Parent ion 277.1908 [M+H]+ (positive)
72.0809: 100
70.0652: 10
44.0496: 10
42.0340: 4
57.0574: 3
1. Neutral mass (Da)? 276.1838
2. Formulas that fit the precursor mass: C16H24N2O2 (-0.9 ppm), C11H25ClN6 (+2.2 ppm), C9H24N8S (-3.4 ppm); 4 CHNOPSFCl formulas within 5 ppm
3. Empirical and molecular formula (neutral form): C16H24N2O2
4. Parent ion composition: C16H25N2O2+
5. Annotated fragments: 72.0809 C4H10N+; 70.0652 C4H8N+; 44.0496 C2H6N+
6. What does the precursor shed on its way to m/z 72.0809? C12H15NO2
7. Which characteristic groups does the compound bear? amide; tertiary amine; benzene ring
8. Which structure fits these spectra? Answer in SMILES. CN(C)CCOc1cccc(NC(=O)C2CCCC2)c1
9. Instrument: Orbitrap ID-X
10. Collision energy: 60% (normalized)
